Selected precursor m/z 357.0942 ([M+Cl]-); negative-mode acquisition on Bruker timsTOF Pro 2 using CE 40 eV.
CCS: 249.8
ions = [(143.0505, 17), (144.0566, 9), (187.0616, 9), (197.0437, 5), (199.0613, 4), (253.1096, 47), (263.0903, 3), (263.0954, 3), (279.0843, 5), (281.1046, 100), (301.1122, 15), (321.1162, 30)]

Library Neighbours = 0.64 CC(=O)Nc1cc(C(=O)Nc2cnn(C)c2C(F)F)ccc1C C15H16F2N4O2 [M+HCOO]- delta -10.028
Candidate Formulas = C15H16F2N4O2 (+2.1 ppm), C14H18N4O5 (-9.1 ppm), C13H24FN2O2PS (-10.0 ppm); 51 CHNOPSFCl formulas within 10 ppm
Formula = C15H16F2N4O2
Fragments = 321.1162 C15H15F2N4O2-; 301.1122 C15H14FN4O2-; 281.1046 C15H13N4O2-; 253.1096 C14H13N4O-; 187.0616 C9H7N4O-
Smiles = O=C(c1cccc(-c2ncn[nH]2)c1)N1CCC(O)(C(F)F)CC1
